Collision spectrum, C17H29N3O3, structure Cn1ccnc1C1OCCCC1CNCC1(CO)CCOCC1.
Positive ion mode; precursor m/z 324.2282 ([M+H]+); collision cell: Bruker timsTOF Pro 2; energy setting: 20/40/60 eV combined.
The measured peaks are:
| mass/charge | Rel. Int. |
| --- | --- |
| 324.2287 | 100 |
| 179.1186 | 49 |
| 167.1185 | 55 |
| 158.1183 | 6 |
| 149.1077 | 5 |
| 122.0840 | 5 |
| 121.0765 | 5 |
| 111.0556 | 11 |
